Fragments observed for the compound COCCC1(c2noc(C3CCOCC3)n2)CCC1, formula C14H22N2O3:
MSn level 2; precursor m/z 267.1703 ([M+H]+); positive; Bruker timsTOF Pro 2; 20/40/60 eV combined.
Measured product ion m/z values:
m [5 to 30%]:
67.054,79.055,81.070,85.065,95.060,108.045,155.118,207.114,267.171
s [over 30%]:
123.092,235.145
CCS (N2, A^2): 160.4
